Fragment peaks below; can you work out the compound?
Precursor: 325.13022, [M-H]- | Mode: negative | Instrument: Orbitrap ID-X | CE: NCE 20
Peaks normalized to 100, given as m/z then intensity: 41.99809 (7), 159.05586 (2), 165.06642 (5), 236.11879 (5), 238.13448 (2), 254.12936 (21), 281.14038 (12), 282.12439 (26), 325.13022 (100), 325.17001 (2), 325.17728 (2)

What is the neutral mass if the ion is [M-H]-? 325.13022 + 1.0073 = 326.1375 Da.
With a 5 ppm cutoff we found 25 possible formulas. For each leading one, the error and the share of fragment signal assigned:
C9H19F5N4O3 -0.7 ppm, 52%
C9H22N6O5S +0.8 ppm, 44%
C17H18N4O3 -1.2 ppm, 100%
C9H20ClFN8O2 -2.1 ppm, 81%
C10H24ClN6O2P -3.7 ppm, 55%
Result: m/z 236.11879 explained (C15H14N3-, C17H18N4O3); not explained (C9H20ClFN8O2).
The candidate C17H18N4O3 wins on explained fragment intensity; error -1.2 ppm, RDBE 11.
Working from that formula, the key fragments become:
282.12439 C16H16N3O2-, loss of isocyanic acid (CHNO)
281.14038 C16H17N4O-, loss of CO2
254.12936 C15H16N3O-, loss of C2HNO2
236.11879 C15H14N3-, loss of C2H3NO3
165.06642 C8H9N2O2-, loss of C9H8N2O
41.99809 CNO-, loss of C16H17N3O2; cyanate
Substructures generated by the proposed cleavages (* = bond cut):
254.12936 *NC1(*)CCCCC1NC(=O)c1cc2ccccc2[nH]1
165.06642 *C1CCCCC12NC(=O)NC2=O
It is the C17H18N4O3 compound drawn as C1(NC(=O)c2cc3ccccc3[nH]2)CCCCC12NC(=O)NC2=O.
